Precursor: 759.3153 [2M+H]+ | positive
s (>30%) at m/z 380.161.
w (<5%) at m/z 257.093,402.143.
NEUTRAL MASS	379.1532
FORMULA	C21H21N3O4
FRAGMENTS	380.161 C21H22N3O4+
NAME	3-[2-(3,5-dimethyl-1,2-oxazol-4-yl)acetamido]-N-(3-methoxyphenyl)benzamide
SMILES	COc1cccc(NC(=O)c2cccc(NC(=O)Cc3c(C)noc3C)c2)c1
INSTRUMENT	Bruker timsTOF Pro 2
COLLISION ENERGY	20 eV
CCS	275.7
